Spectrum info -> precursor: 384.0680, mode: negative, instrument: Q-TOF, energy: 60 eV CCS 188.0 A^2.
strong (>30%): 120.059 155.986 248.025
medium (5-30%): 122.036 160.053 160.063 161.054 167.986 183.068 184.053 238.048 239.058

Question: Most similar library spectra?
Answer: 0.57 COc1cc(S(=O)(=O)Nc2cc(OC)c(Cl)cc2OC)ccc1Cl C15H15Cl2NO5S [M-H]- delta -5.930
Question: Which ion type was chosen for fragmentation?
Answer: [M-H]-
Question: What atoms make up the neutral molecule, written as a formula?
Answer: C17H20ClNO5S
Question: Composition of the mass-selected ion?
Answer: C17H19ClNO5S-
Question: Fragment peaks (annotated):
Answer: 167.986 C7H3ClNO2-; 160.053 C7H11ClNO-
Question: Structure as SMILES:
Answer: COc1cc(NS(=O)(=O)c2ccc(OC)c(C)c2C)c(OC)cc1Cl
